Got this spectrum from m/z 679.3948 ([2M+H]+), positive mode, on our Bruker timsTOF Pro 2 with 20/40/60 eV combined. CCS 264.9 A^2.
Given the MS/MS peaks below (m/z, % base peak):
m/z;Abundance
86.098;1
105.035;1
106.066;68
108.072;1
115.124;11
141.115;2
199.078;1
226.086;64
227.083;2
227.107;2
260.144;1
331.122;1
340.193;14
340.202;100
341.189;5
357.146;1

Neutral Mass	339.1947
Formula	C20H25N3O2
Precursor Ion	C40H51N6O4+
Smiles	CCN1CCN(Cc2ccc(NC(=O)c3ccccc3O)cc2)CC1
Name	N-{4-[(4-ethylpiperazin-1-yl)methyl]phenyl}-2-hydroxybenzamide
